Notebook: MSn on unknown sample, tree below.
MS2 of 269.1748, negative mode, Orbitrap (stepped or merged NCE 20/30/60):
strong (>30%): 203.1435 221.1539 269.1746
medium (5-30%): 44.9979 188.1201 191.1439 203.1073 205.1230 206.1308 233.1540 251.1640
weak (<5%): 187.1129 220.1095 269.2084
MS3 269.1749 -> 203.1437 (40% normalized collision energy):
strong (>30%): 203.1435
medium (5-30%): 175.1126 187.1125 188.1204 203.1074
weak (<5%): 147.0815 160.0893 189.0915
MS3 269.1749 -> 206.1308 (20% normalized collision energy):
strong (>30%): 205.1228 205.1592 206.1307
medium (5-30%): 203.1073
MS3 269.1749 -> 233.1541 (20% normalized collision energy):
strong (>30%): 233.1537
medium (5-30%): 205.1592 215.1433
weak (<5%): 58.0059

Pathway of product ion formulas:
C15H25O4- -(CH6O3)-> C14H19O-
C15H25O4- -(C2H7O2)-> C13H18O2-
C15H25O4- -(H4O2)-> C15H21O2-
adduct: [M-H]-
formula: C15H26O4
np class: Terpenoids / Sesquiterpenoids / Drimane sesquiterpenoids
smiles: CC1(C)CCCC2(C)C1C(O)C=C(CO)C2(O)CO
name: 12-Hydroxy-6-epi-albrassitriol
